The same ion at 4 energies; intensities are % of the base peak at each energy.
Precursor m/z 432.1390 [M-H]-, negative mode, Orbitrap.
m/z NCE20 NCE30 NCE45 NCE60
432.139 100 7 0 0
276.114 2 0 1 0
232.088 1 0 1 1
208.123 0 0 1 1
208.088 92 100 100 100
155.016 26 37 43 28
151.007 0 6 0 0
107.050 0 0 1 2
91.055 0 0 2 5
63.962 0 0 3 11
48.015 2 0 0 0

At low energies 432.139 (C24H22N3O3S-) dominates the spectrum; 208.088 (C13H10N3-) does so at high energies.
Q: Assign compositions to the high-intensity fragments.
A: 208.088 C13H10N3-, 63.962 O2S-
Q: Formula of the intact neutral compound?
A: C24H23N3O3S
Q: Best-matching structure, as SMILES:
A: Cc1ccc(S(=O)(=O)CCCC(=O)Nc2ccccc2-c2nc3ccccc3[nH]2)cc1
